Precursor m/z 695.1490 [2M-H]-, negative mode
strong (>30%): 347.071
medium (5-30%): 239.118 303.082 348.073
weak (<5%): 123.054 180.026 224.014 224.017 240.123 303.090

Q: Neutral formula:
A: C16H16N2O5S
Q: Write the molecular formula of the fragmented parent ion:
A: C32H31N4O10S2-
Q: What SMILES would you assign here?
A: C(=O)(O)c1cc2c(c(S(=O)(=O)Nc3cccn(C)c3=O)c1)CCC2
Q: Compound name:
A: 7-[(1-methyl-2-oxo-1,2-dihydropyridin-3-yl)sulfamoyl]-2,3-dihydro-1H-indene-5-carboxylic acid
Q: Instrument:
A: Bruker timsTOF Pro 2
Q: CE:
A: 40 eV
Q: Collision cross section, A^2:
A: 245.7
